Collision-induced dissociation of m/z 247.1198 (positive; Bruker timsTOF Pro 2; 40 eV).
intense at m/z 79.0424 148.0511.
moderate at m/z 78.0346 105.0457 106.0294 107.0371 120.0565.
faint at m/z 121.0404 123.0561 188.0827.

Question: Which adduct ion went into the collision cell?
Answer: [M+H]+
Question: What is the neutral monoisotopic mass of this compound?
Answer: 246.1117
Question: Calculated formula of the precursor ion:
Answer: C12H15N4O2+
Question: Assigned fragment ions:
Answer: 148.0511 C7H6N3O+, 120.0565 C6H6N3+, 79.0424 C5H5N+, 78.0346 C5H4N+
Question: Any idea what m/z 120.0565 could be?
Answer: C6H6N3+
Question: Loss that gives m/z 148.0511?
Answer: C5H9NO
Question: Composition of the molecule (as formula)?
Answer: C12H14N4O2
Question: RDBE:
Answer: 8
Question: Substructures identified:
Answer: amide; pyridine
Question: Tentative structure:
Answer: c1cc(-c2nc(C(C)(C)NC(C)=O)no2)ccn1
Question: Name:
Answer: N-{2-[5-(pyridin-4-yl)-1,2,4-oxadiazol-3-yl]propan-2-yl}acetamide
